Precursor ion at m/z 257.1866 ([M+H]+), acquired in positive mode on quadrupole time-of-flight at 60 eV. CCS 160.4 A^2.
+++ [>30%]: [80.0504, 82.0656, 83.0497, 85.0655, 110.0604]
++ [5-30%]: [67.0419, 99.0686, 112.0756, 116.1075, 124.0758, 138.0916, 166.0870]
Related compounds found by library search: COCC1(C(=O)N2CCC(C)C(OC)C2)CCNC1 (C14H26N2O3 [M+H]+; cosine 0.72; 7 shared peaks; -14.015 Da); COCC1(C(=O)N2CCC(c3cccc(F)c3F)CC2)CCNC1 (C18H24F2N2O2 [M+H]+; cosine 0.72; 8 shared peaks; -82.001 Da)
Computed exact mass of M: 256.1787
Empirical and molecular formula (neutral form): C13H24N2O3
Putative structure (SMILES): CCC1CN(C(=O)C2(OC)CCNCC2)CCO1
Best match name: 2-ethyl-4-(4-methoxypiperidine-4-carbonyl)morpholine
